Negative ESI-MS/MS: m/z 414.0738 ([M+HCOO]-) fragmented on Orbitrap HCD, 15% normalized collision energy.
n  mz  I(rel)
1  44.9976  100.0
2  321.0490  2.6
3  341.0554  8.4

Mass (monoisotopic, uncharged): 369.0759. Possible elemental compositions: C16H14F3N3O2S (-0.8 ppm), C10H22ClF2N3O3S2 (-0.9 ppm), C19H8FN7O (-5.0 ppm); 69 CHNOPSFCl formulas within 5 ppm. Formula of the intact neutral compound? C16H14F3N3O2S. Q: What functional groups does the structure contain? amide, nitrile, thioether, pyridine, furan, trifluoromethyl. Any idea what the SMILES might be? CCCNC(=O)CSc1nc(-c2ccco2)cc(C(F)(F)F)c1C#N.
